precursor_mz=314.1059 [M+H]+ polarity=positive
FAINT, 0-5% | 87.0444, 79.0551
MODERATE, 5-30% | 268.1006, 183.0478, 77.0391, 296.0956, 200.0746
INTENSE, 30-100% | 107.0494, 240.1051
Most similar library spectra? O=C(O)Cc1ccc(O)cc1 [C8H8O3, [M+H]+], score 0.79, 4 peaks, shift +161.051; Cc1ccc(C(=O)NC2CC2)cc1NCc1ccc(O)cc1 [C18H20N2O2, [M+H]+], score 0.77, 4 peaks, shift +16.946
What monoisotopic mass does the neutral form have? 313.0984
Formula: C14H19NO5S
Write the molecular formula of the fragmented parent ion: C14H20NO5S+
What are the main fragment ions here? 296.0956 C14H18NO4S+, 268.1006 C13H18NO3S+, 240.1051 C12H18NO2S+, 183.0478 C9H11O2S+, 77.0391 C6H5+
Which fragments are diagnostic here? 77.0391 = phenyl
What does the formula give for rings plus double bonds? 6
2D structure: CCS(=O)(=O)c1ccc(CNC(=O)C(C)(C)C(=O)O)cc1
Which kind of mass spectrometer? Bruker timsTOF Pro 2
Collision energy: stepped 20/40/60 eV
CCS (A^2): 181.4
